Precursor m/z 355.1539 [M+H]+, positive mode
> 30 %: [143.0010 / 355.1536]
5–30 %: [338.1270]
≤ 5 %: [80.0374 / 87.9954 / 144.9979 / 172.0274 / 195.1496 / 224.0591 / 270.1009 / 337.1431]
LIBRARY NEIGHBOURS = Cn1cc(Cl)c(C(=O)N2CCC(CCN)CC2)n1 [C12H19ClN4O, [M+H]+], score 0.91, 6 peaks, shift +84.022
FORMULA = C16H23ClN4O3
FRAGMENTS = 338.1270 C16H21ClN3O3+, 143.0010 C5H4ClN2O+
SMILES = Cn1cc(Cl)c(C(=O)N2CCC(CC3OCCC3C(N)=O)CC2)n1
INSTRUMENT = Bruker timsTOF Pro 2
COLLISION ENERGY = 20/40/60 eV combined
CCS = 182.4
